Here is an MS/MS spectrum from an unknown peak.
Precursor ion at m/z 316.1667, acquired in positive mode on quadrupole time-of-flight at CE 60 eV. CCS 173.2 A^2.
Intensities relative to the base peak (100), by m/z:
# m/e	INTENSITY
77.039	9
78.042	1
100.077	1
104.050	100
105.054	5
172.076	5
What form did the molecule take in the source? [M+H]+. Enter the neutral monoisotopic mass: 315.1583. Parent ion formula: C17H22N3O3+. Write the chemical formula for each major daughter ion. 172.076 C11H10NO+, 77.039 C6H5+. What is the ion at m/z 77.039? C6H5+. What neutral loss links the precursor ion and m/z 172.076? C6H12N2O2. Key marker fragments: 77.039 = phenyl. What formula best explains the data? C17H21N3O3. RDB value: 9. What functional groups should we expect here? amide, tertiary amine, benzene ring, morpholine. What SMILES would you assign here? Cc1oc(-c2ccccc2)nc1CN1CCOC(C)C1C(N)=O.
